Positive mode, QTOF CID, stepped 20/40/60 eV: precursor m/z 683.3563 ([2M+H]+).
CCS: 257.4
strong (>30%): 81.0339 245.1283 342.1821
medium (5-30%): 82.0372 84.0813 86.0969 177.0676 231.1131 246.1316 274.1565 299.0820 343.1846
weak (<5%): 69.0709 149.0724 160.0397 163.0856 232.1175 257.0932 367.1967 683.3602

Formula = C19H23N3O3
Fragments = 342.1821 C19H24N3O3+, 245.1283 C14H17N2O2+, 231.1131 C13H15N2O2+, 86.0969 C5H12N+, 81.0339 C5H5O+
Groups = amide; urea; benzene ring; furan
Smiles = c1ccc(CNC(=O)c2cccc(CNC(=O)NC3CC(C)C3)c2)o1
